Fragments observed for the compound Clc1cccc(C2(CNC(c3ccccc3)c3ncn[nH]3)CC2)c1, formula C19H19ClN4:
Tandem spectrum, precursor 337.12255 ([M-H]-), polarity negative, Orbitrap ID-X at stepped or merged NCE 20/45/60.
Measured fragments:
41.01394;6.4
68.02467;18.4
156.05560;3.8
157.06334;55.5
158.07115;8.8
185.08201;5.2
337.12164;100.0
